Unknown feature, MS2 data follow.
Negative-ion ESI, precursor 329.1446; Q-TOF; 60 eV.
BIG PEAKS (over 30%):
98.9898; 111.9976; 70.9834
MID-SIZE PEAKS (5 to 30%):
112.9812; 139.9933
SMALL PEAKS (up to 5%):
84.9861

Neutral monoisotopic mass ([M-H]-): 329.1446 + 1.0073 = 330.1519 Da
10 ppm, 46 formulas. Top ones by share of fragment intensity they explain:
C17H22N4OS +1.3 ppm, 100%
C14H23FN4O2S -2.1 ppm, 100%
C15H27N2O2PS -3.7 ppm, 100%
Parsimony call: C17H22N4OS (+1.3 ppm, RDBE 9) beats C14H23FN4O2S, which covers the fragments equally but needs more heteroatom kinds.
The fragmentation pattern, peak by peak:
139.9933 C4H2N3OS-, loss of C13H19N
111.9976 C3H2N3S-, loss of C14H19NO
98.9898 C4H3OS-, loss of C13H18N4
84.9861 C2HN2S-, loss of C15H20N2O
70.9834 C2HNS-, loss of C15H20N3O
Suggested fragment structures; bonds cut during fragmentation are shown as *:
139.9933 *C(=O)CSc1nnc[nH]1
111.9976 *CSc1nnc[nH]1
Spectrum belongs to 1-{3-[(4-methylphenyl)methyl]piperidin-1-yl}-2-(4H-1,2,4-triazol-3-ylsulfanyl)ethan-1-one (C17H22N4OS); structure given as c1(SCC(=O)N2CCCC(Cc3ccc(C)cc3)C2)nnc[nH]1.
Isomeric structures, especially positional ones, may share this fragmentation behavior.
